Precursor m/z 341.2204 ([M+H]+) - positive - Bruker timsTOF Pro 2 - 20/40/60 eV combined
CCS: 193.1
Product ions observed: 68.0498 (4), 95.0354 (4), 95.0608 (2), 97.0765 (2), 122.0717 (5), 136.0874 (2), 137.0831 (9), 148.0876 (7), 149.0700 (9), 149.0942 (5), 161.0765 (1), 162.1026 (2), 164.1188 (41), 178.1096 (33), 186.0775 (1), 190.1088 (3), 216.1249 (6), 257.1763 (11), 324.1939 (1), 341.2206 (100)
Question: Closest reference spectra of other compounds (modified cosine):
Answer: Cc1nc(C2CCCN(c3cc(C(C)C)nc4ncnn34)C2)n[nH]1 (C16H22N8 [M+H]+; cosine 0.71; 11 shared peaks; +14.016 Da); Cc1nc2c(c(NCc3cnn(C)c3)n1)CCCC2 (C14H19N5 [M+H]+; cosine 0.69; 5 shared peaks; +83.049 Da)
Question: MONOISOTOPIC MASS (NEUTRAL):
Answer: 340.2124
Question: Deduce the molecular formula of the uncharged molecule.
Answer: C17H24N8
Question: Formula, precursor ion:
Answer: C17H25N8+
Question: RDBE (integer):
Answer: 10
Question: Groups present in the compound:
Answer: pyrimidine
Question: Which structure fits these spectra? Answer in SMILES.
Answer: CCCc1cc(NC2CCc3nc(C(C)C)nn3C2)n2ncnc2n1
